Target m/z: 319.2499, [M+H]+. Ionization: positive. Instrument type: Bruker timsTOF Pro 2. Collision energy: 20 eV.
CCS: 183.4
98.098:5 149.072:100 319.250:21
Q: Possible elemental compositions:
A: C18H30N4O (+2.1 ppm), C18H38S2 (+3.6 ppm), C17H34O5 (+6.3 ppm); 8 CHNOPSFCl formulas within 10 ppm
Q: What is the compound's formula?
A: C18H30N4O
Q: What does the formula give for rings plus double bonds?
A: 6
Q: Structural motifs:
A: amide, tertiary amine, pyridine, piperidine
Q: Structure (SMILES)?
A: C1CC(N(CC(C)C)C(=O)c2ccc(N(C)C)nc2)CCN1C
